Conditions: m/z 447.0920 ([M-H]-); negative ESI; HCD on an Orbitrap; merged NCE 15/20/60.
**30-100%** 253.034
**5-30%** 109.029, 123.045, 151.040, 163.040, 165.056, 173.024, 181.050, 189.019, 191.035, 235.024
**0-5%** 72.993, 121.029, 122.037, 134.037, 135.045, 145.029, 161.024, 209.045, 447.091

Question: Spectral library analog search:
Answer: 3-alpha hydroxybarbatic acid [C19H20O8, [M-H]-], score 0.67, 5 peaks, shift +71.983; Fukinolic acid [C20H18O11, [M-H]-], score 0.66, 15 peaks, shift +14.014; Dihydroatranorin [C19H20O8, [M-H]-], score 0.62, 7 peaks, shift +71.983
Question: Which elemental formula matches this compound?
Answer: C21H20O11
Question: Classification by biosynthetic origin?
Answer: Shikimates and Phenylpropanoids / Phenylpropanoids (C6-C3)
Question: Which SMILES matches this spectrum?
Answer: COc1ccc(C=CC(=O)OC(C(=O)O)C(O)(Cc2ccc(O)c(O)c2)C(=O)O)cc1O
Question: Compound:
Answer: Cimicifugic acid B
Question: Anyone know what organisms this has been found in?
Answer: Actaea racemosa, Actaea simplex, among others
